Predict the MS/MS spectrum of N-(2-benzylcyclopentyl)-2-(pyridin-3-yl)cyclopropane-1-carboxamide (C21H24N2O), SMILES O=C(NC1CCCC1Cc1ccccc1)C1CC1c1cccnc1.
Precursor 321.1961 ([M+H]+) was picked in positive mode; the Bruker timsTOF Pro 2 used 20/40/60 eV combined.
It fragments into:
strong (>30%): 91.055 [C7H7+] 118.066 [C8H8N+] 321.197 [C21H25N2O+]
medium (5-30%): 120.081 [C8H10N+] 146.061 [C9H8NO+] 163.087 [C9H11N2O+]
CCS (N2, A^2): 183.2
